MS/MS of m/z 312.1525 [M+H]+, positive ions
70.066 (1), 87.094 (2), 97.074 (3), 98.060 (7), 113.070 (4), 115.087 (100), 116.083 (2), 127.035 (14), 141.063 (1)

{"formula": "C15H19F2N3O2", "smiles": "CC(Cc1c(F)cccc1F)NC(=O)NC1CCN(C)C1=O", "instrument": "Bruker timsTOF Pro 2", "collision_energy": "40 eV", "ccs": "238.5"}
